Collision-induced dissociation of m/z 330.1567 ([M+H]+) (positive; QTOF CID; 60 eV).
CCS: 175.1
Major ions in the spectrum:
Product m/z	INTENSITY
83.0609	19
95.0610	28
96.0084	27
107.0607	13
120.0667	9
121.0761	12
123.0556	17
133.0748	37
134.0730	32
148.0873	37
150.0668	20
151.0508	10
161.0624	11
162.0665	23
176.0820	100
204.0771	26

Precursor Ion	C16H20N5O3+
Formula	C16H19N5O3
Rdbe	10
Smiles	Cn1ccnc1C1C(NC(=O)c2ccon2)CCC(=O)N1C1CC1
